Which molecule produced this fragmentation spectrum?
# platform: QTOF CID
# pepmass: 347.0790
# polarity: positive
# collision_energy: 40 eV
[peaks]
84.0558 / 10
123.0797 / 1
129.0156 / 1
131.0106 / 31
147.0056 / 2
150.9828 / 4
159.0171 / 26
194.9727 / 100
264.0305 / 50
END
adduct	[M+H]+
neutral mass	346.0711
precursor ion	C13H14F3N4O2S+
fragments	264.0305 C10H9F3NO2S+; 194.9727 C6H2F3O2S+; 150.9828 C5H2F3S+; 131.0106 C6H2F3+; 84.0558 C3H6N3+
formula	C13H13F3N4O2S
rdbe	8
groups	sulfonamide, benzene ring, pyrrolidine, aryl fluoride
smiles	S(=O)(=O)(c1cc(F)c(F)c(F)c1)N1CCCC1c1nncn1C
